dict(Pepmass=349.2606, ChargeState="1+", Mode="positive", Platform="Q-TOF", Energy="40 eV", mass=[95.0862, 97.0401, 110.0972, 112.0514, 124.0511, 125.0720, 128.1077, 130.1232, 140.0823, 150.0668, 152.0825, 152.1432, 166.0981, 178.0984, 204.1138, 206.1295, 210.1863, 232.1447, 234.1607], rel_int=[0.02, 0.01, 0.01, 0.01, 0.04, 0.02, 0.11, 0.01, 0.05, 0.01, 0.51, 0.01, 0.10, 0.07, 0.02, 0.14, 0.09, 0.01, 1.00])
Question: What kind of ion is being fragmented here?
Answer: [M+H]+
Question: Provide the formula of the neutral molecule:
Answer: C19H32N4O2
Question: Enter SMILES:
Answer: CCn1ccnc(N2CCC(CCN3CC(C)OC(C)C3)CC2)c1=O
Question: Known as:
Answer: 3-{4-[2-(2,6-dimethylmorpholin-4-yl)ethyl]piperidin-1-yl}-1-ethyl-1,2-dihydropyrazin-2-one
